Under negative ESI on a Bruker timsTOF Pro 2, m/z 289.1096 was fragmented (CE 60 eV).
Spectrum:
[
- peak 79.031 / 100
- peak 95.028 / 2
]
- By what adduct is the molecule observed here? [M-H]-
- Candidate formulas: C17H14N4O (+0.4 ppm), C10H11FN10 (+5.7 ppm), C16H19ClN2O (-5.9 ppm), C13H20ClFN2O2 (-9.8 ppm); 32 CHNOPSFCl formulas within 10 ppm
- Best-fit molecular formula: C17H14N4O
- Annotate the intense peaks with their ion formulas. 79.031 C4H3N2-
- Functional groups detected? amide, benzene ring, pyridine
- Identify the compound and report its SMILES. O=C(Nc1ccc(Cc2ccncc2)cc1)c1ccnnc1
- Which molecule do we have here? N-{4-[(pyridin-4-yl)methyl]phenyl}pyridazine-4-carboxamide
